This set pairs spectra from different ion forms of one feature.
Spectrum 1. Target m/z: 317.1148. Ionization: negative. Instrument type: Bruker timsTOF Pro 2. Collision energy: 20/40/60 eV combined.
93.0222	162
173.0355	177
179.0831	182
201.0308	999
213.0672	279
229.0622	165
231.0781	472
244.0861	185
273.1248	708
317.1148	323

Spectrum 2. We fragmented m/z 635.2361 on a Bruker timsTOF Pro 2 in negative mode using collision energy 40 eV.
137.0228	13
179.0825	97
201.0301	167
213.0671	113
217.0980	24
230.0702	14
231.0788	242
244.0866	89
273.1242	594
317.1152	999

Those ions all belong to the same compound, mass 318.1221 from 317.1148 as [M-H]-; 318.1217 from 635.2361 as [2M-H]-.
Question: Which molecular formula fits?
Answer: C16H18N2O5
Question: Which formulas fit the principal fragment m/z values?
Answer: from the [2M-H]- precursor, 317.1152 C16H17N2O5-; 273.1242 C15H17N2O3-; 231.0788 C12H11N2O3-; 213.0671 C12H9N2O2-; 179.0825 C9H11N2O2-
Question: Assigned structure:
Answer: o1c(CNC(=O)c2ccc(OC(C)C)nc2)cc(C(=O)O)c1C
